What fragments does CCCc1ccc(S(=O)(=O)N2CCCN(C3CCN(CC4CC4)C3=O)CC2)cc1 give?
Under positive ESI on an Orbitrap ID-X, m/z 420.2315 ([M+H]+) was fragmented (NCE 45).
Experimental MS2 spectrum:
309.1630 100 C16H25N2O2S+
84.0802 30 C5H10N+
153.1015 8 C8H13N2O+
55.0538 5 C4H7+
56.0490 5 C3H6N+
149.0590 4
163.0382 4
149.0231 4
